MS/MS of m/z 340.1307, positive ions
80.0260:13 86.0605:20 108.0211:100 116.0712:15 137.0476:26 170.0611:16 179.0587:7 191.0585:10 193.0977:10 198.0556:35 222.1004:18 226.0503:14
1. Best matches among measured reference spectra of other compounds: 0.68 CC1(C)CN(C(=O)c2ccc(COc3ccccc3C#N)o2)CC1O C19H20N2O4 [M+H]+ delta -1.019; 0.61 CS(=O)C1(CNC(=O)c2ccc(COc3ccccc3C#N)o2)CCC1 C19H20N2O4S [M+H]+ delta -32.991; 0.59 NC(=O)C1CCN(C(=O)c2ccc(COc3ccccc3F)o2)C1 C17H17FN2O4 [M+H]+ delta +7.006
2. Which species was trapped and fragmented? [M+H]+
3. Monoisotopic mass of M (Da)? 339.1219
4. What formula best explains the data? C18H17N3O4
5. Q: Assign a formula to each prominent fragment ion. 226.0503 C13H8NO3+; 198.0556 C12H8NO2+; 193.0977 C10H13N2O2+; 170.0611 C11H8NO+; 137.0476 C7H7NO2+; 86.0605 C4H8NO+
6. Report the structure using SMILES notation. CNC(=O)C1CN(C(=O)c2ccc(COc3ccccc3C#N)o2)C1
7. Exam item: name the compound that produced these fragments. 1-{5-[(2-cyanophenoxy)methyl]furan-2-carbonyl}-N-methylazetidine-3-carboxamide
8. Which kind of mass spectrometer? Bruker timsTOF Pro 2
9. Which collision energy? 40 eV
10. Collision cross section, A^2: 179.3
